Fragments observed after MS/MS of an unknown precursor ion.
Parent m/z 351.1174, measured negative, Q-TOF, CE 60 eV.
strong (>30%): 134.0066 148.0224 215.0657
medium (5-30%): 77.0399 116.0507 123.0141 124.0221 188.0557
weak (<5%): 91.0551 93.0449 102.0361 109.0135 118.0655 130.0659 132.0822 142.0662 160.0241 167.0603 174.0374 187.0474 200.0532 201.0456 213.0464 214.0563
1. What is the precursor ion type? [M-H]-
2. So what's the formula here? C20H20N2O2S
3. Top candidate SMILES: O=C(O)c1ccccc1CN1CCC(c2nc3ccccc3s2)CC1
